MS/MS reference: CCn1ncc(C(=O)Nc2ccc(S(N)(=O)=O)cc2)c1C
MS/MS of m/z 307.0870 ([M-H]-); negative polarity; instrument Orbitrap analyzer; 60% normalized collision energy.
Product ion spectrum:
63.962 5 O2S-
77.965 85 NO2S-
78.973 100 HNO2S-
81.045 8 C4H5N2-
92.050 13 C6H6N-
93.960 4
105.045 3 C6H5N2-
107.037 3
107.061 3 C6H7N2-
109.076 11 C6H9N2-
133.040 6 C7H5N2O-
155.004 4
171.022 51 C6H7N2O2S-
197.002 8 C7H5N2O3S-
